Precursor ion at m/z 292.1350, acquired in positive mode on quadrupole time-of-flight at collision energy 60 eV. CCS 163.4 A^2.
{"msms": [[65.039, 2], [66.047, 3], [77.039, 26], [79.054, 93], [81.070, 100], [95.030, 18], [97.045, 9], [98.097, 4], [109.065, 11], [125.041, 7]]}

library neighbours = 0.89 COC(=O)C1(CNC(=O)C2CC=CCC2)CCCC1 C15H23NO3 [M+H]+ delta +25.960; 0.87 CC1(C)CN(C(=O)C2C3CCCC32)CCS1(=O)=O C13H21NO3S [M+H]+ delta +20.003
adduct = [M+H-NH3]+
formula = C16H21FN2O3
groups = amide, benzene ring, aryl fluoride
smiles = C1(NC(=O)CCOc2ccccc2F)CCCCC1C(N)=O
